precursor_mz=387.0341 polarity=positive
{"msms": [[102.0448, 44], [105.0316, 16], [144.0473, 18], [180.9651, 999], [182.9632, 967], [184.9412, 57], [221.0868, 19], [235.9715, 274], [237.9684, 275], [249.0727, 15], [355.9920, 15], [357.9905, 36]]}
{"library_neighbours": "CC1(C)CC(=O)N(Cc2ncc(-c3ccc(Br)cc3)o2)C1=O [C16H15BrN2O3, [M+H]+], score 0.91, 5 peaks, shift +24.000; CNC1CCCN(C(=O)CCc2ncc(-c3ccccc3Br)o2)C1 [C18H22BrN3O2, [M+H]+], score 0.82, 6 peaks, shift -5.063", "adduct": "[M+H]+", "formula": "C18H15BrN2O3", "rdbe": "12", "groups": "amide, benzene ring, aryl bromide", "smiles": "CNC(=O)c1cccc(OCc2ncc(-c3ccccc3Br)o2)c1", "instrument": "Bruker timsTOF Pro 2", "collision_energy": "40 eV", "ccs": "180.0"}
